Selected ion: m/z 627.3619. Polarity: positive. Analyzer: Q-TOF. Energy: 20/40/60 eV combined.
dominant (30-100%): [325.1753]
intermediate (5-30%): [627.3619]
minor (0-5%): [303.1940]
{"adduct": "[2M+Na]+", "formula": "C15H22N6O", "fragments": "325.1753 C15H22N6NaO+"}
